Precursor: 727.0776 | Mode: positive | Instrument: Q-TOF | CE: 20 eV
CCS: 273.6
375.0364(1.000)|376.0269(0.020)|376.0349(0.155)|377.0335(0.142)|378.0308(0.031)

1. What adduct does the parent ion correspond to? [2M+Na]+
2. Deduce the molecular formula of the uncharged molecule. C17H12N4OS2
